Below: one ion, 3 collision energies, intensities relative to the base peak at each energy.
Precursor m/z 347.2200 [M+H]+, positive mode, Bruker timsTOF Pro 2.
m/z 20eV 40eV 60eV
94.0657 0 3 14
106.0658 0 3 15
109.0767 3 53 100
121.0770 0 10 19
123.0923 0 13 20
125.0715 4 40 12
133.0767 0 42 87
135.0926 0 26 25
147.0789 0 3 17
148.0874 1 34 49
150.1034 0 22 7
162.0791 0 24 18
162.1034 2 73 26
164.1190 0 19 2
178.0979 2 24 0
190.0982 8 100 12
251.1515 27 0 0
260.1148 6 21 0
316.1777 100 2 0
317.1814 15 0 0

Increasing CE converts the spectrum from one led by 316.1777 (C16H22N5O2+) to one led by 109.0767 (C6H9N2+).
FRAGMENTS	316.1777 C16H22N5O2+; 260.1148 C12H14N5O2+; 251.1515 C12H19N4O2+; 190.0982 C10H12N3O+; 178.0979 C9H12N3O+; 164.1190 C9H14N3+; 162.1034 C9H12N3+; 150.1034 C8H12N3+
FORMULA	C17H26N6O2
SMILES	CCCCc1noc(CNC2CC(=O)N(C)C2c2cnn(C)c2C)n1
